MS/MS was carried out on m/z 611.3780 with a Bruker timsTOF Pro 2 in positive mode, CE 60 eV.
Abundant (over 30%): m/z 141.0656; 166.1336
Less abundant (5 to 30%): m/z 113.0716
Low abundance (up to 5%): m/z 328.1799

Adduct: [2M+H]+
Formula: C15H23N5O2
Precursor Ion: C30H47N10O4+
Fragments: 166.1336 C9H16N3+; 141.0656 C6H9N2O2+; 113.0716 C5H9N2O+
Smiles: C1CCC(c2cc(C)n[nH]2)CN1C(=O)CN1CCCNC1=O
